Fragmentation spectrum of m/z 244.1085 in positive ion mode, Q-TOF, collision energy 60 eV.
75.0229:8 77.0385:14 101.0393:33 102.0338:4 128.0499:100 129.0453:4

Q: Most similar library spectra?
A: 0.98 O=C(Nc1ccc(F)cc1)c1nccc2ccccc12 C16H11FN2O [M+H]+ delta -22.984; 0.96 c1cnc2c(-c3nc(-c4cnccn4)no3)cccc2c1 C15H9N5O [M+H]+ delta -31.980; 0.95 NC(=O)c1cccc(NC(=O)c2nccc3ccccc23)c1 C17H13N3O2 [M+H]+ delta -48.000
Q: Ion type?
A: [M+H]+
Q: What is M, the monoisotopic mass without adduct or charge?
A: 243.1008
Q: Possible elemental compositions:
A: C13H13N3O2 (+1.8 ppm), C8H16F3N3S (-2.0 ppm), C10H17ClF3N (+4.4 ppm); 13 CHNOPSFCl formulas within 10 ppm
Q: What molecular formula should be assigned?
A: C13H13N3O2
Q: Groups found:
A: amide; benzene ring; pyridine
Q: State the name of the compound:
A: (2S)-2-[(isoquinolin-1-yl)formamido]propanamide
Q: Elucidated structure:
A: CC(NC(=O)c1nccc2ccccc12)C(N)=O
